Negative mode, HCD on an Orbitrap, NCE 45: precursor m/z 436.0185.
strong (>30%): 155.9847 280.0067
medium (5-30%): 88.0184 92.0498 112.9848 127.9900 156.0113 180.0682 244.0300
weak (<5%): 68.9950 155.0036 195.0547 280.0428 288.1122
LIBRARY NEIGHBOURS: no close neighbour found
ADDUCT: [M-H]-
FORMULA: C18H16ClN3O4S2
SMILES: Nc1cc(Cl)c(S(=O)(=O)Nc2ccccc2)cc1S(=O)(=O)Nc1ccccc1
